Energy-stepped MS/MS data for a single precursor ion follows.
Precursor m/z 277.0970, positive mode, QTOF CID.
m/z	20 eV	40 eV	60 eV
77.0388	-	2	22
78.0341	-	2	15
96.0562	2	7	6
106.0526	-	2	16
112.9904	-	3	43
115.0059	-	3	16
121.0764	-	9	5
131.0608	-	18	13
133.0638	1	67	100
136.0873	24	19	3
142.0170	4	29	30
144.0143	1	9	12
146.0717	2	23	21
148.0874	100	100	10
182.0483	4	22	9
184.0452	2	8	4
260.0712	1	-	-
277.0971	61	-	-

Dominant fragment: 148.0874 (C8H10N3+) at low energy, 133.0638 (C7H7N3+) at high energy.
Q: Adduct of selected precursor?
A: [M+H]+
Q: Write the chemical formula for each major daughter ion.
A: 182.0483 C8H9ClN3+, 148.0874 C8H10N3+, 146.0717 C8H8N3+, 142.0170 C5H5ClN3+, 136.0873 C7H10N3+, 133.0638 C7H7N3+, 131.0608 C8H7N2+, 115.0059 C4H4ClN2+
Q: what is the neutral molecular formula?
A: C12H13ClN6
Q: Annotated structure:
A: Nc1ccc(C2CCCN2c2ncc(Cl)cn2)nn1
Q: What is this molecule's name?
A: 6-[1-(5-chloropyrimidin-2-yl)pyrrolidin-2-yl]pyridazin-3-amine
